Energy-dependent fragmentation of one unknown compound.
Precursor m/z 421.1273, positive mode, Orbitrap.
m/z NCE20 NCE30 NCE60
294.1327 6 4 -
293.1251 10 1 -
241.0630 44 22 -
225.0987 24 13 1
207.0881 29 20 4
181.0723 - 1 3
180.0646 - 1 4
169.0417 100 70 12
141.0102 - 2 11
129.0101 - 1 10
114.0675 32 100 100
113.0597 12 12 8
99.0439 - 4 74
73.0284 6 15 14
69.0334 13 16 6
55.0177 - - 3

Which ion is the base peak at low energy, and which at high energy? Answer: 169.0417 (C9H10ClO+) and 114.0675 (C6H10O2+), respectively.
Q: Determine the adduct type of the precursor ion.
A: [M+H]+
Q: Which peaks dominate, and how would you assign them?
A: 241.0630 C12H14ClO3+; 225.0987 C9H13N4O3+; 207.0881 C9H11N4O2+; 169.0417 C9H10ClO+; 114.0675 C6H10O2+; 113.0597 C6H9O2+; 99.0439 C5H7O2+; 73.0284 C3H5O2+
Q: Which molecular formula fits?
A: C19H21ClN4O5
Q: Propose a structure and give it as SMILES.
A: Cn1c(=O)c2c(ncn2CCOC(=O)C(C)(C)Oc2ccc(Cl)cc2)n(C)c1=O
Q: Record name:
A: Etofylline clofibrate
